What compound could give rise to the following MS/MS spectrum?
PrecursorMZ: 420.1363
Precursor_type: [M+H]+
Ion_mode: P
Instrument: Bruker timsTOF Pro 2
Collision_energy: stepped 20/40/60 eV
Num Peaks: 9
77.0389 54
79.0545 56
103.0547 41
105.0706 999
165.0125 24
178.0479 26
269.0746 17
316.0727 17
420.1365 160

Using [M+H]+, the arithmetic 420.1363 - 1.0073 gives 419.1290 Da for M.
Of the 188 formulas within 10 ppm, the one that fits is C21H20F3N3OS (+2.6 ppm, RDBE 12).
Assign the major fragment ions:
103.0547 C8H7+, loss of C13H14F3N3OS
79.0545 C6H7+, loss of C15H14F3N3OS
77.0389 C6H5+, loss of C15H16F3N3OS; phenyl
Our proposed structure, C(=O)(c1cc2c(C)nn(Cc3ccc(C)cc3)c2s1)N1CC=C(C(F)(F)F)CC1, matches the formula C21H20F3N3OS.
